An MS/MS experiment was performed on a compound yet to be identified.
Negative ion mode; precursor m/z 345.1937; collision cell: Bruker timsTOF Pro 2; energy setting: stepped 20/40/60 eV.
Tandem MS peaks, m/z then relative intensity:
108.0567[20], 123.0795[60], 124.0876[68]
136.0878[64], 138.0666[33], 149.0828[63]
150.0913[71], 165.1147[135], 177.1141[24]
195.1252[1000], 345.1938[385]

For [M-H]- the neutral molecule weighs 345.1937 + 1.0073 = 346.2010.
formula_candidates=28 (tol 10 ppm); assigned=C18H26N4O3; error=+1.4 ppm; rdbe=8
Here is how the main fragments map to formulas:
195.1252 C9H15N4O-, loss of C9H10O2
165.1147 C8H13N4-, loss of C10H12O3
150.0913 C9H12NO-, loss of C9H13N3O2
149.0828 C7H9N4-, loss of C11H16O3
138.0666 C6H8N3O-, loss of C12H17NO2
136.0878 C7H10N3-, loss of C11H15NO3
124.0876 C6H10N3-, loss of C12H15NO3
Possible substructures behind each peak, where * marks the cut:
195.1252 *N1CCOC(c2nc(C(C)C)n[nH]2)C1
138.0666 *OC(*)c1nc(C(C)C)n[nH]1
136.0878 *CC(*)c1nc(C(C)C)n[nH]1
124.0876 *C(*)c1nc(C(C)C)n[nH]1
So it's Cc1cc(C(C)C(=O)N2CCOC(c3nc(C(C)C)n[nH]3)C2)c(C)o1, which fits C18H26N4O3.
